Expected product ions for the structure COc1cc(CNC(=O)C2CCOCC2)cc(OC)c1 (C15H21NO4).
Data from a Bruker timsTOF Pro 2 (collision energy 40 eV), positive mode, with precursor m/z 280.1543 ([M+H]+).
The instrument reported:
77.039 14
91.055 18
93.071 4
108.058 7
121.065 24
136.052 5
151.076 100
